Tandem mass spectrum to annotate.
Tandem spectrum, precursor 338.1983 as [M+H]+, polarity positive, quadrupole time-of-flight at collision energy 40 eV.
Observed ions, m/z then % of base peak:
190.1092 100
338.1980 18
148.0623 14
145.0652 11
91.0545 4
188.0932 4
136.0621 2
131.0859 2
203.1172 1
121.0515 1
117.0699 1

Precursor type [M+H]+; M(neutral) = 338.1983 - 1.0073 = 337.1910 Da.
Taking C19H23N5O from the 22 candidates at 10 ppm (+2.3 ppm error, RDBE 11).
The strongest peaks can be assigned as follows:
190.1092 C9H12N5+, loss of C10H12O
188.0932 C9H10N5+, loss of C10H14O
148.0623 C6H6N5+, loss of C13H18O
91.0545 C7H7+, loss of C12H17N5O; benzyl/tropylium
For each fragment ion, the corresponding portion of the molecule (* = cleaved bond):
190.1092 *n1cnc2c(N3CCCC3)ncnc21
188.0932 *n1cnc2c(N3CCCC3)ncnc21
91.0545 *Cc1ccccc1
Identified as C1CCCN1c1ncnc2c1ncn2CC(O)CCc1ccccc1 (molecular formula C19H23N5O).
